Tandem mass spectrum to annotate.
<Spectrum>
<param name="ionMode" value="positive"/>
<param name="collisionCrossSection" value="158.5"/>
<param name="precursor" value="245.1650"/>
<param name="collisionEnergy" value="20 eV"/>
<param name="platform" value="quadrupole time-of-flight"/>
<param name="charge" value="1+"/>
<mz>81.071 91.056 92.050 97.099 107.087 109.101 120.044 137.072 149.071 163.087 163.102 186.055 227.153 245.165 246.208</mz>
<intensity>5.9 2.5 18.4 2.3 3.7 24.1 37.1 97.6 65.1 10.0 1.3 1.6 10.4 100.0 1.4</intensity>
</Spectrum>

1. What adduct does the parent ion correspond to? [M+H-H2O]+
2. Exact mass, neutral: 262.1681
3. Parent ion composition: C15H21N2O+
4. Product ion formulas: 149.071 C8H9N2O+, 137.072 C7H9N2O+, 120.044 C7H6NO+
5. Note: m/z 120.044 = C7H6NO+
6. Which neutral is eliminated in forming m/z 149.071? C7H12
7. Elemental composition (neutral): C15H22N2O2
8. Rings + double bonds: 6
9. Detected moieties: amide, alcohol, pyridine
10. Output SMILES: c1ccc(C(=O)NCC(O)C2CCCCC2)nc1C
